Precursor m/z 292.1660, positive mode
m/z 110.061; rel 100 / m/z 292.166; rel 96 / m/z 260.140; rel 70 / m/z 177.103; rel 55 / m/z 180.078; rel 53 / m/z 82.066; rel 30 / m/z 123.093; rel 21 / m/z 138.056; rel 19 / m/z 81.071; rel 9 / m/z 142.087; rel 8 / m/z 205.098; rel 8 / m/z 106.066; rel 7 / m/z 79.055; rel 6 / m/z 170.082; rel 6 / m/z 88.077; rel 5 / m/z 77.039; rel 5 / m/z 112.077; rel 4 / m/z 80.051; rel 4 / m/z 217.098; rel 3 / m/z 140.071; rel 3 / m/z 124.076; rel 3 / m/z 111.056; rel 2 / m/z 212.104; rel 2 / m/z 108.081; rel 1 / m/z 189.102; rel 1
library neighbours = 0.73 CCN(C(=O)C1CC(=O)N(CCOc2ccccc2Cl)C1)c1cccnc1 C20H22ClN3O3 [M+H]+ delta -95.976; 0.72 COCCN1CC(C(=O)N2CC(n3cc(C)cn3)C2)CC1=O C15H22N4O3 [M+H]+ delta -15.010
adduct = [M+H]+
neutral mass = 291.1583
candidate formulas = C15H21N3O3 (+1.5 ppm), C13H23F2N3S (+2.2 ppm), C13H26NO4P (-4.2 ppm), C13H18FN7 (-7.0 ppm), C15H24ClF2N (+7.5 ppm); 14 CHNOPSFCl formulas within 10 ppm
formula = C15H21N3O3
precursor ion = C15H22N3O3+
fragments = 260.140 C14H18N3O2+, 177.103 C10H13N2O+, 110.061 C6H8NO+
smiles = C=C1CC(C)(c2noc(C3CC(=O)N(CCOC)C3)n2)C1
instrument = Bruker timsTOF Pro 2
collision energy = 20/40/60 eV combined
ccs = 171.6
